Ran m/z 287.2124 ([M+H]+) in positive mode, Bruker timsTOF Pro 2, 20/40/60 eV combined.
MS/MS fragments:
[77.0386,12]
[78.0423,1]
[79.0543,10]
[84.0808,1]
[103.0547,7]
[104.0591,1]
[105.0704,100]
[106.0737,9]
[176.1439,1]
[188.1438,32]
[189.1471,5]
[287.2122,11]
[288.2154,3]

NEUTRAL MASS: 286.2045
PRECURSOR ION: C18H27N2O+
FRAGMENTS: 188.1438 C13H18N+; 105.0704 C8H9+; 77.0386 C6H5+
DIAGNOSTIC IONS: 77.0386 = phenyl
FORMULA: C18H26N2O
RDBE: 7
GROUPS: amide, secondary amine, benzene ring
SMILES: Cc1ccccc1CNC1(C(=O)NCC2CC2)CCCC1
